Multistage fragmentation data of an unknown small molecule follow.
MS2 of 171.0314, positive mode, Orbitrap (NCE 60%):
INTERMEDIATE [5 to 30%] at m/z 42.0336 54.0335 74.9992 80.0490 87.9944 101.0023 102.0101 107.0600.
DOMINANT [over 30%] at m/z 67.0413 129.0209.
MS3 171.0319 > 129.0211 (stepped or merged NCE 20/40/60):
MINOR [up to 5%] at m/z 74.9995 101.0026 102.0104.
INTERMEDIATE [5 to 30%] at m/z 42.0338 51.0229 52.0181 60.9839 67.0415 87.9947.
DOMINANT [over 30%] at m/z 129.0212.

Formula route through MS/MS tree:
C7H8ClN2O+ -(C2H2O)-> C5H6ClN2+
Ion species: [M+H-H2O]+. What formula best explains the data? C7H9ClN2O2. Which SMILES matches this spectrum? Cn1cc(Cl)c(CCC(=O)O)n1.
